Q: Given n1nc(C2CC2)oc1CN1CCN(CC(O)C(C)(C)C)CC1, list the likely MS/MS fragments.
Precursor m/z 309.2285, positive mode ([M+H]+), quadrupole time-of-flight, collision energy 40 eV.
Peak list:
199.181[100] [C11H23N2O+] 184.158[3] [C10H20N2O+] 156.139[5] [C9H18NO+] 143.119[28] [C7H15N2O+] 142.123[3] [C8H16NO+] 124.101[4] [C7H12N2+] 113.108[9] [C6H13N2+] 111.093[3] [C6H11N2+] 100.077[5] [C5H10NO+] 98.085[33] [C5H10N2+] 97.077[5] [C5H9N2+] 86.062[3] [C4H8NO+]
